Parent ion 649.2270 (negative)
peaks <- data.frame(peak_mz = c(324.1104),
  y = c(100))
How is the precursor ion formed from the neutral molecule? [2M-H]-. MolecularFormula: C16H15N5O3. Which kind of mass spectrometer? Bruker timsTOF Pro 2. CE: 40 eV. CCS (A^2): 248.3.
